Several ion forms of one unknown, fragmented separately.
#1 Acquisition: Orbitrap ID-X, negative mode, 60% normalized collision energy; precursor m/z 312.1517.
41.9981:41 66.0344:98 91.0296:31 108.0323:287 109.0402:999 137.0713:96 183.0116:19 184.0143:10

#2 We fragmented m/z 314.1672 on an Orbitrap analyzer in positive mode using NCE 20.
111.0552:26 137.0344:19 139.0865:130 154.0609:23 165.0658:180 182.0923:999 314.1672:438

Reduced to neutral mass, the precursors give 313.1590 from 312.1517 as [M-H]-, 313.1599 from 314.1672 as [M+H]+.
formula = C15H21F2N3O2
fragments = from the [M+H]+ precursor, 182.0923 C8H12N3O2+; 165.0658 C8H9N2O2+; 139.0865 C7H11N2O+
smiles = CCOc1cccc(NC(=O)NC2(C)CCC(F)(F)CC2)n1
